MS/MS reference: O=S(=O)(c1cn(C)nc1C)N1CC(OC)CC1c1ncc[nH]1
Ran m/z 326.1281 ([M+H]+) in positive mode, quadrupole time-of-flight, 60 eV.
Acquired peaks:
strong (>30%): 159.023 119.061 [C7H7N2+] 107.061 [C6H7N2+] 95.061 [C5H7N2+]
medium (5-30%): 143.028 [C5H7N2OS+] 141.012 [C5H5N2OS+] 134.072 [C7H8N3+] 123.068 123.056 [C6H7N2O+] 115.033 [C4H7N2S+] 111.056 109.076 [C6H9N2+] 92.050 [C6H6N+] 82.053 [C4H6N2+] 81.045 [C4H5N2+] 80.050 [C5H6N+] 78.034 [C5H4N+] 73.053 69.045 [C3H5N2+]
